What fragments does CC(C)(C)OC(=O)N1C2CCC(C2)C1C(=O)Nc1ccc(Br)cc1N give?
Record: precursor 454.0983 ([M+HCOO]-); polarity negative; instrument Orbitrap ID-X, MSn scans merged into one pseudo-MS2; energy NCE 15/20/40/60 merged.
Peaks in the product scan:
# dominant, above 30% of base peak
408.0929 [C18H23BrN3O3-], 334.0192 [C14H13BrN3O2-], 290.0293 [C13H13BrN3-], 78.9188 [Br-]
# intermediate, 5-30%
316.0085 [C14H11BrN3O-], 308.0395 [C13H15BrN3O-], 292.9798, 288.0136 [C13H11BrN3-], 274.9694, 273.0026 [C13H10BrN2-], 259.9825 [C11H7BrN3-], 219.9515 [C8H3BrN3-], 194.9559 [C7H4BrN2-]
# minor, below 5%
221.9669 [C8H5BrN3-], 210.9505 [C7H4BrN2O-], 207.9638 [C8H5BrN2-], 184.9710 [C6H6BrN2-], 140.0255, 41.9983 [CNO-]
